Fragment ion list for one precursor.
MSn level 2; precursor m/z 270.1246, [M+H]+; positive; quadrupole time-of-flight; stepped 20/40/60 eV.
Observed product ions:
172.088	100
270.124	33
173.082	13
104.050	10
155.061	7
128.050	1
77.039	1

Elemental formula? C15H15N3O2. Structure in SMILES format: O=C(Nc1ccnc(-c2ccccc2)n1)C1CCOC1.
